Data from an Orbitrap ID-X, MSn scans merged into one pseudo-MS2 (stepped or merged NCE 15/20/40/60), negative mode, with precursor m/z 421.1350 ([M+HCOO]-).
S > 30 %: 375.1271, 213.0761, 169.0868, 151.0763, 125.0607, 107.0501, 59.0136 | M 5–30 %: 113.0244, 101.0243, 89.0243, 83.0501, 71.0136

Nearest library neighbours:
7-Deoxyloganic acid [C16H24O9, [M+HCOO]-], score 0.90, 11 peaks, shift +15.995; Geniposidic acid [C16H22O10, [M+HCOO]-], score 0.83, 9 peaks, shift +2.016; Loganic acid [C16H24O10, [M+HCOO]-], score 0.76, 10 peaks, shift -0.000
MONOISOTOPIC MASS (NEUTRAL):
376.1369
Possible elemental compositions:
C16H24O10 (-0.4 ppm), C17H23ClF2N2O3 (+0.7 ppm), C19H27Cl2FO2 (-1.1 ppm), C11H21FN10S2 (-2.2 ppm), C15H28ClF2O4P (-3.7 ppm); 54 CHNOPSFCl formulas within 5 ppm
What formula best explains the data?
C16H24O10
Which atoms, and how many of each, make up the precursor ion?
C17H25O12-
Enter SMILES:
CC1(O)CCC2C(C(=O)O)=COC(OC3OC(CO)C(O)C(O)C3O)C21
Identify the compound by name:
Mussaenosidic acid
Which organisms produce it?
Cistanche tubulosa, Cistanche phelypaea, Utricularia australis, Scutellaria albida and 12 more
